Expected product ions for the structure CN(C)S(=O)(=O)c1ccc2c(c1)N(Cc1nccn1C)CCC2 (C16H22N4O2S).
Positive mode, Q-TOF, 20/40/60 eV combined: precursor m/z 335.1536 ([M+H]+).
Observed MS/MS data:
- +++ (over 30%): 95.060, 290.096
- ++ (5 to 30%): 226.134, 335.154
- + (up to 5%): 144.081, 145.089, 170.097, 171.093, 198.103, 253.101, 292.095
Collision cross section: 175.7
